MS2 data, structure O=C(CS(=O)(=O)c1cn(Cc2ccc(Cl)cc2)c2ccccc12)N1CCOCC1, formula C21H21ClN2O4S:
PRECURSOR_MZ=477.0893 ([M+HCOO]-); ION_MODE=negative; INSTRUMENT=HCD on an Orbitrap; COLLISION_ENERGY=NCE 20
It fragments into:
+++ (30-100%): 44.9976	431.0835 [C21H20ClN2O4S-]
++ (5-30%): 318.0352 [C16H13ClNO2S-]
+ (0-5%): 344.0150 [C17H11ClNO3S-]
